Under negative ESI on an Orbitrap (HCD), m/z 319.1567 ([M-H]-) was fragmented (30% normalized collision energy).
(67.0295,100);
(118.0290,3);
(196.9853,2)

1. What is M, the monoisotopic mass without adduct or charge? 320.1637
2. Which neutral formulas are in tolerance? C19H20N4O (+0.8 ppm), C15H25FO6 (+1.4 ppm), C8H23ClF2N8O (-3.6 ppm); 15 CHNOPSFCl formulas within 5 ppm
3. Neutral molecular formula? C19H20N4O
4. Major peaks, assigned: 67.0295 C3H3N2-
5. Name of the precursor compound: 4-(dimethylamino)-N-[4-(1H-imidazol-1-ylmethyl)phenyl]benzamide
6. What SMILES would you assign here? CN(C)c1ccc(C(=O)Nc2ccc(Cn3ccnc3)cc2)cc1
